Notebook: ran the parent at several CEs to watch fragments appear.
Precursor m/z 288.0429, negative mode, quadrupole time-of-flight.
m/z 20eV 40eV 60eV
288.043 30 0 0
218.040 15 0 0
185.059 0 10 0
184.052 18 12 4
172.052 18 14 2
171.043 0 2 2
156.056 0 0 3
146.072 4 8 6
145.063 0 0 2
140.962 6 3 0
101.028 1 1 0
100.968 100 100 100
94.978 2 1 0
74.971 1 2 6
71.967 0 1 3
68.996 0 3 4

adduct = [M-H]-
fragments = 218.040 C10H8N3OS-, 172.052 C9H6N3O-, 100.968 CF3S-
formula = C11H10F3N3OS
smiles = Cc1ccc(NC(=O)CSC(F)(F)F)c2[nH]ncc12
